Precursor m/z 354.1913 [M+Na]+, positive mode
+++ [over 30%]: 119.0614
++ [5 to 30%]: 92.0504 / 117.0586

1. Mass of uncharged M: 331.2008
2. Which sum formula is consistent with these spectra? C17H25N5O2
3. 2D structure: COc1cccc(CNCC2OCCN(C)C2c2ccnn2C)n1
4. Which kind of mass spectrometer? Bruker timsTOF Pro 2
5. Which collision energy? 40 eV
6. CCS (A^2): 195.6
